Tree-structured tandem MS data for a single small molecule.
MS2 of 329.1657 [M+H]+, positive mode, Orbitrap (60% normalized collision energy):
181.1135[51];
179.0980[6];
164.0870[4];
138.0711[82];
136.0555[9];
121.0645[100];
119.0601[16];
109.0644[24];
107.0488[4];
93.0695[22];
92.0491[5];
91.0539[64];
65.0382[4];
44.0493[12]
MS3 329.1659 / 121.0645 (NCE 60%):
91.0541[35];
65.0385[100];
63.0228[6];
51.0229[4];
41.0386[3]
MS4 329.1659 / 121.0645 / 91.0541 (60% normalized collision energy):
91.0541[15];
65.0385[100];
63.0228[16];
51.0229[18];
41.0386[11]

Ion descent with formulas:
C19H22FN2O2+, minus C11H13FN2O gives C8H9O+, minus CH2O gives C7H7+
Q: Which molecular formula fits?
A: C19H21FN2O2
Q: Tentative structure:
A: COc1ccccc1CC(=O)N1CCN(c2ccc(F)cc2)CC1
